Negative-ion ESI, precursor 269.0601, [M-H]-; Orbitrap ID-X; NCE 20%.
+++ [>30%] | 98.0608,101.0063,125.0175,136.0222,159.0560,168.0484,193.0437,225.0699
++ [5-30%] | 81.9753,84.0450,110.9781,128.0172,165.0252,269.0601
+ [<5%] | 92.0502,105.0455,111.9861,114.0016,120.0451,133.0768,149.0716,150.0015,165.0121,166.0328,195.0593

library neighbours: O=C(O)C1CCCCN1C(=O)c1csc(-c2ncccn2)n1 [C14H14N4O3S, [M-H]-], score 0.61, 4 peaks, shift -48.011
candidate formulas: C11H14N2O4S (-0.2 ppm), C10H16ClFO5 (+1.3 ppm), C6H15ClN6O2S (+3.0 ppm); 17 CHNOPSFCl formulas within 5 ppm
formula: C11H14N2O4S
fragments: 225.0699 C10H13N2O2S-, 193.0437 C9H9N2OS-, 128.0172 C5H6NOS-, 125.0175 C5H5N2S-, 110.9781 C4HNOS-, 98.0608 C5H8NO-, 84.0450 C4H6NO-, 81.9753 C3NS-
rdbe: 6
smiles: COc1nscc1CN(C)C(=O)C1(C(=O)O)CC1
